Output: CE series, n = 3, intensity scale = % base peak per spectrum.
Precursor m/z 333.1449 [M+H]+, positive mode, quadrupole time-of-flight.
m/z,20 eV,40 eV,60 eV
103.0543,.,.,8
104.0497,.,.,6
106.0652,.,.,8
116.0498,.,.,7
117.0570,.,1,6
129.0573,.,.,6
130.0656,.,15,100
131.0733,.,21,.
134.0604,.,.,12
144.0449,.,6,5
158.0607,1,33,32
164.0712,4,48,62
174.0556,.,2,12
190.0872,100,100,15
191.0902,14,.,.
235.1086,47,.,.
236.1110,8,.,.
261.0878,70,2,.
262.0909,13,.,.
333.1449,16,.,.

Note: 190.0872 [C11H12NO2+] is the top peak at low CE, replaced by 130.0656 [C9H8N+] once the energy is high.
Fragments: 261.0878 C13H13N2O4+; 235.1086 C12H15N2O3+; 190.0872 C11H12NO2+; 174.0556 C10H8NO2+; 164.0712 C9H10NO2+; 158.0607 C10H8NO+; 134.0604 C8H8NO+; 131.0733 C9H9N+
Formula: C17H20N2O5
Smiles: COC(=O)c1ccc2c(c1)CCC(NC(=O)OCC1CC1)C(=O)N2
